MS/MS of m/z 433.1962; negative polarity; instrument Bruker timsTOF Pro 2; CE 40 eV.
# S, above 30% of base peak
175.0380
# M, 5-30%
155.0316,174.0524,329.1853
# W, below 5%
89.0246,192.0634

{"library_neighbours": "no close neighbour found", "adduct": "[M+HCOO]-", "candidate_formulas": "C21H31ClF2O2 (-0.2 ppm), C19H27F3N2O3 (+1.6 ppm), C16H28N4O7 (+5.7 ppm), C14H30F2N4O4S (+6.2 ppm); 80 CHNOPSFCl formulas within 10 ppm", "formula": "C19H27F3N2O3", "fragments": "329.1853 C17H24F3N2O-, 175.0380 C8H6F3O-, 155.0316 C8H5F2O-", "rdbe": "6", "groups": "amide, tertiary amine, benzene ring, morpholine, trifluoromethyl", "smiles": "O=C(COc1ccc(C(F)(F)F)cc1C)NCC1CN(CC(C)C)CCO1"}
